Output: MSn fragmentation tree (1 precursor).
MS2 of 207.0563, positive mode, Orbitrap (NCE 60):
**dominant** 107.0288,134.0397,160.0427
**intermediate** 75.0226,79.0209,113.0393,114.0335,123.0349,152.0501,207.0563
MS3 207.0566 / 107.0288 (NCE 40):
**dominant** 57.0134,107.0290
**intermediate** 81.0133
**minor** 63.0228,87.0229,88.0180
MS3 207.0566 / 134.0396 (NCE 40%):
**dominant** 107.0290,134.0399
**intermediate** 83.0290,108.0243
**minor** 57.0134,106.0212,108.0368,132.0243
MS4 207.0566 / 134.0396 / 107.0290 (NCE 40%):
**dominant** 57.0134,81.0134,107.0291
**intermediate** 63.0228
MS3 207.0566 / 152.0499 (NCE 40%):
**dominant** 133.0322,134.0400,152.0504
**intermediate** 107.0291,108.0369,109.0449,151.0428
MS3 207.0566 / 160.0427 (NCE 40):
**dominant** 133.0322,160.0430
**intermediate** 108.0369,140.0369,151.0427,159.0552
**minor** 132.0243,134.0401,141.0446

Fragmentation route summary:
C10H8FN2O2+, minus C2HNO gives C8H7FNO+
C10H8FN2O2+, minus CH3O2 gives C9H5FN2+
Q: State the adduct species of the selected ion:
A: [M+H]+
Q: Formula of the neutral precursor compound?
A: C10H7FN2O2
Q: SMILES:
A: O=C(O)c1ccn(-c2cccc(F)c2)n1
Q: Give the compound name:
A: 1-(3-fluorophenyl)-1H-pyrazole-3-carboxylic acid
